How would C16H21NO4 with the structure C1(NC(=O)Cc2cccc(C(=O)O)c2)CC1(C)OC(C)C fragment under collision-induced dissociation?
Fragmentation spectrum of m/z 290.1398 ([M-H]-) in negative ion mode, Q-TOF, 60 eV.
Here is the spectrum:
**Major** 117.0345
**Moderate** 144.0447 / 91.0560
**Minor** 161.0229 / 135.0441 / 116.0494
